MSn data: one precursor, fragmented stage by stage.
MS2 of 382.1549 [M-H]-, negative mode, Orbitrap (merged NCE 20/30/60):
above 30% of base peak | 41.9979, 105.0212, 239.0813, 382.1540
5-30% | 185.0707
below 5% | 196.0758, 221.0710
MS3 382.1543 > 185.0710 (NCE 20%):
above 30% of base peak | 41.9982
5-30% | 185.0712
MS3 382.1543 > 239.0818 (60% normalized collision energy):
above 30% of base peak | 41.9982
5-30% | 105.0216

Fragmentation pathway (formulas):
C24H20N3O2- -(C13H11NO)-> C11H9N2O-
C24H20N3O2- -(C10H9N)-> C14H11N2O2-
Formula	C24H21N3O2
Smiles	c1coc2cc(C(=O)NCCc3c[nH]c4ccccc34)n(Cc3ccccc3)c12
